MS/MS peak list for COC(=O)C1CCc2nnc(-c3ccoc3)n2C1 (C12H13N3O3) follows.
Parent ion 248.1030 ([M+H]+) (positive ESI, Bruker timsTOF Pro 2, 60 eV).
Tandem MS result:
│ m/z │ Abund │
│ 78.035 │ 0.24 │
│ 80.050 │ 0.12 │
│ 81.046 │ 0.17 │
│ 92.050 │ 0.13 │
│ 93.045 │ 0.11 │
│ 94.029 │ 1.00 │
│ 95.061 │ 0.07 │
│ 117.058 │ 0.10 │
│ 118.053 │ 0.06 │
│ 119.061 │ 0.09 │
│ 120.045 │ 0.04 │
│ 120.056 │ 0.16 │
│ 133.077 │ 0.05 │
│ 134.071 │ 0.06 │
│ 144.057 │ 0.12 │
│ 149.059 │ 0.20 │
│ 158.072 │ 0.14 │
│ 159.080 │ 0.04 │
│ 160.087 │ 0.15 │
│ 188.083 │ 0.14 │
CCS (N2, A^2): 151.8
